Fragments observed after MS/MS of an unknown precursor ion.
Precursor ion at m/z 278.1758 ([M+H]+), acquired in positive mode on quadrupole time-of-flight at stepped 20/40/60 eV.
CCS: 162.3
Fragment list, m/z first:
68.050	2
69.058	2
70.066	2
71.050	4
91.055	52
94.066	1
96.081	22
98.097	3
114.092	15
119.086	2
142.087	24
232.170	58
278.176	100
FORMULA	C16H23NO3
SMILES	CC(C(=O)O)N1CCC(OCCCc2ccccc2)C1
